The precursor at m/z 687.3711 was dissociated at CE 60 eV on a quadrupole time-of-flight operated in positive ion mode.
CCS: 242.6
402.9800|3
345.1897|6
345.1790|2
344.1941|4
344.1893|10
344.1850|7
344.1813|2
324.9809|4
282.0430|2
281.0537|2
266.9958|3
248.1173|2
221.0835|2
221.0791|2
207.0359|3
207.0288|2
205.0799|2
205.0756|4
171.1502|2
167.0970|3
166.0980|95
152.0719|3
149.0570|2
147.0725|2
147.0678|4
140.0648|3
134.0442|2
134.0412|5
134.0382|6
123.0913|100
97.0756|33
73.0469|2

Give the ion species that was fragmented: [2M+H]+. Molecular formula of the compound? C18H22FN5O. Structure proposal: CCN(Cc1ccc(C#N)cc1F)C(=O)NC(C)c1cnn(C)c1C.
